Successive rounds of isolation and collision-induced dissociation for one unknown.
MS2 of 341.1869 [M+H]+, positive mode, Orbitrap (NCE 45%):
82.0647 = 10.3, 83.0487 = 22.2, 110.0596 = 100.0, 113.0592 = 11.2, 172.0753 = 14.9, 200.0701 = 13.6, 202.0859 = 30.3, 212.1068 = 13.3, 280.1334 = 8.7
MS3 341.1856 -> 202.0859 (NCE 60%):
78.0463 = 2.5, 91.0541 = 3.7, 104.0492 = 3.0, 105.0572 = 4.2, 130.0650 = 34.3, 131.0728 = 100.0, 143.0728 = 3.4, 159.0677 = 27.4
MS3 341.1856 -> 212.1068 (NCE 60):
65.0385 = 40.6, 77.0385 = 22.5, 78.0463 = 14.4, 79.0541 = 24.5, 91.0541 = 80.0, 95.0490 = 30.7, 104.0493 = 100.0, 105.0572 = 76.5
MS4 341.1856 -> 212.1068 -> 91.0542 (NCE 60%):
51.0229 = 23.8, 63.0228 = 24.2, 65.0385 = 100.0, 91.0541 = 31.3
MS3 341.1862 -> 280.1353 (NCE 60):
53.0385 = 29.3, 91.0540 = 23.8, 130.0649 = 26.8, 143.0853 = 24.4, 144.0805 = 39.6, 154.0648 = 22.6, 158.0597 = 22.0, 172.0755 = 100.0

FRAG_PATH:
C20H25N2O3+ -(C8H13NO)-> C12H12NO2+
C20H25N2O3+ -(C6H11NO2)-> C14H14NO+ -(C7H7NO)-> C7H7+
C20H25N2O3+ -(C2H7NO)-> C18H18NO2+
1. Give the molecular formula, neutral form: C20H24N2O3
2. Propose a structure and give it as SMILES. COCC1(C(=O)Nc2ccc(Oc3ccc(C)cc3)cc2)CCNC1
